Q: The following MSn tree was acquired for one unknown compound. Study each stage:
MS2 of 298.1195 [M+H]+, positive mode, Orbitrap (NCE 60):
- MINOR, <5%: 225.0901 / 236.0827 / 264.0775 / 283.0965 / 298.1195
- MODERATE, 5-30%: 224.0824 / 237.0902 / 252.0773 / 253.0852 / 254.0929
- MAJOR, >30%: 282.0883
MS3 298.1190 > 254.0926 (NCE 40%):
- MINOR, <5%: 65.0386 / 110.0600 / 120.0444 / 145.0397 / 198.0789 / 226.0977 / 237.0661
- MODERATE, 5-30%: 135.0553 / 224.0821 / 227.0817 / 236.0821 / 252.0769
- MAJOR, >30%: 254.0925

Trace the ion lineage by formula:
C16H16N3O3+ -(C2H4O)-> C14H12N3O2+
formula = C16H15N3O3
smiles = COc1cc2ncnc(Nc3ccc(O)cc3)c2cc1OC
name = JANEX-1
